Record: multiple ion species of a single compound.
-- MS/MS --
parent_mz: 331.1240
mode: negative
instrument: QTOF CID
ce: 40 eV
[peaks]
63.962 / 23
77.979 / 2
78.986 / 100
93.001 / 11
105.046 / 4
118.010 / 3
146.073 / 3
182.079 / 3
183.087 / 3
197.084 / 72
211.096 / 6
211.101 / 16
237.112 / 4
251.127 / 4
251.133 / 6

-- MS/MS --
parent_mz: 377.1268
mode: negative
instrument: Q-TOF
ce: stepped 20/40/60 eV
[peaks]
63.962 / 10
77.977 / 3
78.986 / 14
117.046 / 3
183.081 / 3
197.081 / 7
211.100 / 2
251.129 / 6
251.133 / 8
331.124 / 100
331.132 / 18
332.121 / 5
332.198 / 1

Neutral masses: 332.1313 from 331.1240 as [M-H]-; 332.1286 from 377.1268 as [M+HCOO]-.
formula: C16H20N4O2S
fragments: from the [M+HCOO]- precursor, 331.124 C16H19N4O2S-, 117.046 C7H5N2-, 78.986 CH3O2S-, 63.962 O2S-
smiles: CS(=O)(=O)CC1CCN(c2cc(Nc3ccccc3)ncn2)C1
